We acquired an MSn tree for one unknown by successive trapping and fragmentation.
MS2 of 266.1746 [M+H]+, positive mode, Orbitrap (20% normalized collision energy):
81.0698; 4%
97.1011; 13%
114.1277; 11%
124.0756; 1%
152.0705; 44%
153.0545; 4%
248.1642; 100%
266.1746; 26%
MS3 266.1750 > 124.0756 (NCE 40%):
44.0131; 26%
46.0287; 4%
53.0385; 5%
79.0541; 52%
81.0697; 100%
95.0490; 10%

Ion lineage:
C15H24NO3+ -(C8H14O2)-> C7H10NO+
Question: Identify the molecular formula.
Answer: C15H23NO3
Question: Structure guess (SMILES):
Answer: C1C=CCC(C(=O)NC2CCC(C)CC2)C1C(=O)O
